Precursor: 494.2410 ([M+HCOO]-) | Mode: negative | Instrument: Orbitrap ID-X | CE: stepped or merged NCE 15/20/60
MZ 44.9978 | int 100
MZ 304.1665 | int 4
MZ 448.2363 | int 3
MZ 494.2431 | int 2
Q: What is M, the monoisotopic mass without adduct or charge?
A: 449.2427
Q: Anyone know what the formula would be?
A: C25H31N5O3
Q: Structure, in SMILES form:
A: Cc1ccc2nc(COc3ccccc3C(=O)NCCCN3CCCC(C(N)=O)C3)cn2c1
